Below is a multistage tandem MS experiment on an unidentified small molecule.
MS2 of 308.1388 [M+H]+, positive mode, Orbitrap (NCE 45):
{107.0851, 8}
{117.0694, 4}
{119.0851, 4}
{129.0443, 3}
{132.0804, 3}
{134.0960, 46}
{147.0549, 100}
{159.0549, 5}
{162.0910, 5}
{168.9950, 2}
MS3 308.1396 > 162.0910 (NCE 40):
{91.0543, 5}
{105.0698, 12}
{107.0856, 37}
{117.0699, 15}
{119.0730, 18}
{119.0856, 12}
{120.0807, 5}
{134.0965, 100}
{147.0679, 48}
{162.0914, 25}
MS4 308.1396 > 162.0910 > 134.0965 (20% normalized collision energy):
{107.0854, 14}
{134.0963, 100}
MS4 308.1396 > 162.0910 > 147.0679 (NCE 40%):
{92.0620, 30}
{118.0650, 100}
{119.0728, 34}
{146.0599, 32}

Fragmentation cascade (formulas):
C18H18N3O2+ -(C8H6N2O)-> C10H12NO+ -(CO)-> C9H12N+
C18H18N3O2+ -(C8H6N2O)-> C10H12NO+ -(CH3)-> C9H9NO+
formula: C18H17N3O2
smiles: Cc1ccc(C)c(NC(=O)Cn2cnc3ccccc3c2=O)c1
